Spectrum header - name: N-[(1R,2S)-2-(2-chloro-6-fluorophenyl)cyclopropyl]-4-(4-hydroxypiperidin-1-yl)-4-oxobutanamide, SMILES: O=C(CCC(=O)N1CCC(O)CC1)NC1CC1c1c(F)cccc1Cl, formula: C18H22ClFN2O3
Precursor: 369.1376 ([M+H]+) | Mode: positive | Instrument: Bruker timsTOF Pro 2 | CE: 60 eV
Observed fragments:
84.082 713
100.040 199
102.092 89
128.072 225
133.045 528
134.053 999
156.103 916
184.097 516
